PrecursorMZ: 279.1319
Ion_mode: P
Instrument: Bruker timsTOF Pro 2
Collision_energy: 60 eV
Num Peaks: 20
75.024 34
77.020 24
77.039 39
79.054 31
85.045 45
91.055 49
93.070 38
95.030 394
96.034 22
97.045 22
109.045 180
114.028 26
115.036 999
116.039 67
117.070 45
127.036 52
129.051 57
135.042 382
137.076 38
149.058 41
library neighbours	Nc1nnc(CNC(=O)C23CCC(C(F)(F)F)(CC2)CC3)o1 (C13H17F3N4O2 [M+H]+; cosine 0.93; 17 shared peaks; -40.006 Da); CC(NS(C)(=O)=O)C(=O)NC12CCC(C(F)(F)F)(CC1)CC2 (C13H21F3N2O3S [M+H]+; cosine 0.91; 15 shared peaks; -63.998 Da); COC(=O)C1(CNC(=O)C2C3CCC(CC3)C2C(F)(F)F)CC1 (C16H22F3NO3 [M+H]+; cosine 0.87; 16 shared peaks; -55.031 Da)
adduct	[M+H]+
formula	C12H17F3N2O2
precursor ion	C12H18F3N2O2+
smiles	NC(=O)CC(=O)NC12CCC(C(F)(F)F)(CC1)CC2
